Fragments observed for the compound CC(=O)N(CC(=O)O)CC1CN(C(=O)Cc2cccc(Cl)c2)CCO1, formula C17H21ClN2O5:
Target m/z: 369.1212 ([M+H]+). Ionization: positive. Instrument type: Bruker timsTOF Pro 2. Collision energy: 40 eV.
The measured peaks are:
m/z | 74.0602 | 86.0602 | 100.0758 | 112.0759 | 114.0553 | 125.0156 | 129.1023 | 175.1077 | 196.0533 | 197.0369 | 238.0638 | 281.1050 | 327.1097
norm. int. | 20 | 29 | 100 | 39 | 79 | 69 | 14 | 60 | 26 | 15 | 36 | 36 | 22
ann | C3H8NO+ | C4H8NO+ | C5H10NO+ | C6H10NO+ | C5H8NO2+ | C7H6Cl+ | C6H13N2O+ | C7H15N2O3+ | C10H11ClNO+ | C10H10ClO2+ | C12H13ClNO2+ | C14H18ClN2O2+ | C15H20ClN2O4+
